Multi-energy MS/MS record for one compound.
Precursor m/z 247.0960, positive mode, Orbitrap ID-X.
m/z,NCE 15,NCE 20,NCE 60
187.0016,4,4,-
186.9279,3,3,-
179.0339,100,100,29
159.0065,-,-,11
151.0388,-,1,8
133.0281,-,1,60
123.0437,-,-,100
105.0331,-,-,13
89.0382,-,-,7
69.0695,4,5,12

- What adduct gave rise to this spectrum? [M+H]+
- What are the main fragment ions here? 179.0339 C9H7O4+; 133.0281 C8H5O2+; 69.0695 C5H9+
- Molecular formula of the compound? C14H14O4
- Which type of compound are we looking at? Phenylpropanoids and polyketides / Coumarins and derivatives
- Which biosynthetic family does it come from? Shikimates and Phenylpropanoids > Coumarins
- SMILES: CC(C)=CCOc1cc2oc(=O)ccc2cc1O
- Which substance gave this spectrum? Prenyletin
